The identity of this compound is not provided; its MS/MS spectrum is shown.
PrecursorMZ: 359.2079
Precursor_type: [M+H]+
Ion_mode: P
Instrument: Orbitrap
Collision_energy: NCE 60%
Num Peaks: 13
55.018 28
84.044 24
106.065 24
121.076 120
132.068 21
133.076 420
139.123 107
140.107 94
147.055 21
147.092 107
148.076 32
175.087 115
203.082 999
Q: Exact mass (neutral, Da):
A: 358.2005
Q: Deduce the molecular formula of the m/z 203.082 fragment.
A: C11H11N2O2+
Q: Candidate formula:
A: C19H26N4O3
Q: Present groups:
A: amide; lactam; aniline nitrogen; benzene ring
Q: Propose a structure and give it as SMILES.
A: CC(CNC(=O)c1ccc2c(c1)NC(=O)CCN2C)N1CCCCC1=O
Q: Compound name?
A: 1-methyl-4-oxo-N-[2-(2-oxopiperidin-1-yl)propyl]-2,3,4,5-tetrahydro-1H-1,5-benzodiazepine-7-carboxamide
